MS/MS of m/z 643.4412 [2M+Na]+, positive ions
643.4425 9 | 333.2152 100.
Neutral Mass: 310.2256
Formula: C17H30N2O3
Instrument: Bruker timsTOF Pro 2
Collision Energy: 20 eV
Ccs: 253.4
